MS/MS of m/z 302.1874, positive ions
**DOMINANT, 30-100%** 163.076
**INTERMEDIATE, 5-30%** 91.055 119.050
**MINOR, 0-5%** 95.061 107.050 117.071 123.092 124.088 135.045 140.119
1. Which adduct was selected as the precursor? [M+H]+
2. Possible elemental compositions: C12H26F3N3S (+0.6 ppm), C17H23N3O2 (+3.6 ppm), C11H25F2N3O4 (-3.9 ppm), C12H24ClN7 (+6.5 ppm), C12H23F4N3O (+8.0 ppm); 17 CHNOPSFCl formulas within 10 ppm
3. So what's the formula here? C17H23N3O2
4. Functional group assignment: benzene ring; pyrazole
5. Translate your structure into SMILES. CCn1nc(C)c(NC(C)c2ccc3c(c2)OCCO3)c1C
6. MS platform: Bruker timsTOF Pro 2
7. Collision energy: 40 eV
8. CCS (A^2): 172.5
